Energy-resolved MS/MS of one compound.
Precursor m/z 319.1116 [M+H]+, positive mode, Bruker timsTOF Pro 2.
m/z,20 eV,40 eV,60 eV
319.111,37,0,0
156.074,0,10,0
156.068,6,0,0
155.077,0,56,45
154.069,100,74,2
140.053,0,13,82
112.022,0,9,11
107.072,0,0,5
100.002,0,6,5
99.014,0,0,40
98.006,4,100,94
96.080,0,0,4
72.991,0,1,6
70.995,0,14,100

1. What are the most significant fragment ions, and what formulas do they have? 155.077 C8H13NS+, 154.069 C8H12NS+, 140.053 C7H10NS+, 99.014 C4H5NS+, 98.006 C4H4NS+
2. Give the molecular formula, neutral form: C16H18N2O3S
3. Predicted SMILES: CC(C)(C)c1nc(COc2cccc3c2NC(=O)CO3)cs1
